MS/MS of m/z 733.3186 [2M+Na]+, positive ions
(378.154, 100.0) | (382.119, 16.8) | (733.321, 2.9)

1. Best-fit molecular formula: C18H21N5O3
2. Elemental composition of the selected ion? C36H42N10NaO6+
3. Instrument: Bruker timsTOF Pro 2
4. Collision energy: 20 eV
5. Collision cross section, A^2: 259.8
